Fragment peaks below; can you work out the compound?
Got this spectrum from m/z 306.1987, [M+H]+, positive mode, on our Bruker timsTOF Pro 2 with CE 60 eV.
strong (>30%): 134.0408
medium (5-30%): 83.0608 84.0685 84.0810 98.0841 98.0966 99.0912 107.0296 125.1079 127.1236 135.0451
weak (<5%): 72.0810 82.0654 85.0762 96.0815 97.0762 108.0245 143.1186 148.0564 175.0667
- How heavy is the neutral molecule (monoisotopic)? 305.1903
- Precursor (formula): C17H25FN3O+
- Major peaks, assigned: 134.0408 C8H5FN+; 127.1236 C7H15N2+; 107.0296 C7H4F+; 98.0841 C5H10N2+; 84.0810 C5H10N+
- m/z 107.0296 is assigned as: C7H4F+
- Precursor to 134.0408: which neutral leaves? C9H20N2O
- Elemental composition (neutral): C17H24FN3O
- Hydrogen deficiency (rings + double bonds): 7
- Which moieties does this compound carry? alcohol; tertiary amine; nitrile; benzene ring; piperazine; aryl fluoride
- Connectivity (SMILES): CCC1CN(Cc2ccc(F)cc2C#N)CCN1CC(C)O
- Name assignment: 2-{[3-ethyl-4-(2-hydroxypropyl)piperazin-1-yl]methyl}-5-fluorobenzonitrile
